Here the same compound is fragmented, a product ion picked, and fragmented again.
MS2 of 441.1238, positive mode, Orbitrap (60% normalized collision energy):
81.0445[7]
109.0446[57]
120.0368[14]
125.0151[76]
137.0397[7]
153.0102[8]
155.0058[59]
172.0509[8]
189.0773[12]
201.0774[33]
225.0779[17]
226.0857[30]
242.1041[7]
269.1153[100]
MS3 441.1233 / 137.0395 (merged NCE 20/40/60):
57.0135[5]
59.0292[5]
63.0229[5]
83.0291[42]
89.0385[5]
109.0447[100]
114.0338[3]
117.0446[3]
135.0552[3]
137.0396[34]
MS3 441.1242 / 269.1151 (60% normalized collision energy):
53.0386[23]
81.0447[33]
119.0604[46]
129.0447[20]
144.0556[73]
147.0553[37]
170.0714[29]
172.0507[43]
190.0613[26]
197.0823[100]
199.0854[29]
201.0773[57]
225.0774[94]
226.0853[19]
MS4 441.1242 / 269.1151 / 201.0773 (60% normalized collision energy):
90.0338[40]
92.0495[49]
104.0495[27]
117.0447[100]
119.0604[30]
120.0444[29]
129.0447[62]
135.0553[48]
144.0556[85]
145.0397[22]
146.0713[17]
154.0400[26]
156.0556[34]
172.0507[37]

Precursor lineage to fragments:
C21H19ClFN6O2+, minus C13H13ClN6O gives C8H6FO+
C21H19ClFN6O2+, minus C8H6ClFO gives C13H13N6O+, minus C3H4N2 gives C10H9N4O+
Adduct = [M+H]+
Formula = C21H18ClFN6O2
Class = Pyrimidines and pyrimidine derivatives
Smiles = Cn1nccc1Nc1nccc(-c2ccn(C(CO)c3ccc(Cl)c(F)c3)c(=O)c2)n1
Name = Ravoxertinib
